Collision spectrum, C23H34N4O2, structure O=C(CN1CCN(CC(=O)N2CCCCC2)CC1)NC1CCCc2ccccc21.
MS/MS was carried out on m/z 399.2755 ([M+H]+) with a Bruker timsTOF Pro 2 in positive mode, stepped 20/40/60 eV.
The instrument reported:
Intense, above 30% of base peak:
131.0858 / 399.2764
Moderate, 5-30%:
91.0543 / 98.0840 / 111.0918 / 156.1135 / 269.1973 / 286.1917
CCS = 210.0
